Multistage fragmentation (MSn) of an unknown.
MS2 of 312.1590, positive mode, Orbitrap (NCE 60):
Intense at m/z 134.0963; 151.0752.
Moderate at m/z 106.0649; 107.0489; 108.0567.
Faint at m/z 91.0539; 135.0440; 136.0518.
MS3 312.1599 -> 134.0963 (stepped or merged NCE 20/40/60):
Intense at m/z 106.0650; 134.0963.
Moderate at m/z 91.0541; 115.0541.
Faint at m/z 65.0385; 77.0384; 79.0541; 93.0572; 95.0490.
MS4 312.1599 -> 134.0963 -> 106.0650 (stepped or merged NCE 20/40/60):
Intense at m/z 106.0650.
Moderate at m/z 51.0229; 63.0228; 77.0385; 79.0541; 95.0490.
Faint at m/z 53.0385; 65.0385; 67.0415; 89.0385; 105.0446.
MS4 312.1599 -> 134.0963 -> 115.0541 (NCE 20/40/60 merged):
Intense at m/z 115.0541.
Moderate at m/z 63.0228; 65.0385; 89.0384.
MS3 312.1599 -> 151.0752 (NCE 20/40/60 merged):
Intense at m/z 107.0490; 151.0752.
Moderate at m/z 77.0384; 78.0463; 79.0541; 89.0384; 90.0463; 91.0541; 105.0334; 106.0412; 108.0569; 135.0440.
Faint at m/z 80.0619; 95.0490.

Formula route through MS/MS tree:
C19H22NO3+ -(C10H10O3)-> C9H12N+ -(C2H4)-> C7H8N+
C19H22NO3+ -(C10H10O3)-> C9H12N+ -(H5N)-> C9H7+
C19H22NO3+ -(C10H11NO)-> C9H11O2+
1. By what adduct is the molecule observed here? [M+H]+
2. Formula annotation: C19H21NO3
3. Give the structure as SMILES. COc1ccc(CC(=O)Nc2ccc3c(c2)CCC3)cc1OC
4. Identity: N-(2,3-dihydro-1H-inden-5-yl)-2-(3,4-dimethoxyphenyl)acetamide
